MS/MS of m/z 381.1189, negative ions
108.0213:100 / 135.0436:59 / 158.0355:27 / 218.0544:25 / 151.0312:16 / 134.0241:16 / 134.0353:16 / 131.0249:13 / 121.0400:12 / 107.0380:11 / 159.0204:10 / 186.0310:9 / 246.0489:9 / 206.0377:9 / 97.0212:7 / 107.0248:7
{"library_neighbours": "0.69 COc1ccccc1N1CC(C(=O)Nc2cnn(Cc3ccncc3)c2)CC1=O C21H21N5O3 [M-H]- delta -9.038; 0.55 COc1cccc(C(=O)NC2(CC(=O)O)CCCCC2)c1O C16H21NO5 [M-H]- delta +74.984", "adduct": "[M-H]-", "neutral_mass": "382.1253", "candidate_formulas": "C17H17F3N4O3 (+2.4 ppm), C17H20ClF5N2 (+7.0 ppm), C12H20F2N6O4S (+7.1 ppm); 138 CHNOPSFCl formulas within 10 ppm", "formula": "C17H17F3N4O3", "fragments": "218.0544 C8H7F3N3O-; 186.0310 C9H4N3O2-; 159.0204 C8H3N2O2-; 158.0355 C8H4N3O-; 134.0353 C6H4N3O-; 134.0241 C7H4NO2-; 131.0249 C7H3N2O-; 121.0400 C6H5N2O-", "smiles": "COc1ccccc1N1CC(C(=O)Nc2cnn(CC(F)(F)F)c2)CC1=O", "name": "1-(2-methoxyphenyl)-5-oxo-N-[1-(2,2,2-trifluoroethyl)-1H-pyrazol-4-yl]pyrrolidine-3-carboxamide", "instrument": "Bruker timsTOF Pro 2", "collision_energy": "60 eV", "ccs": "191.1"}
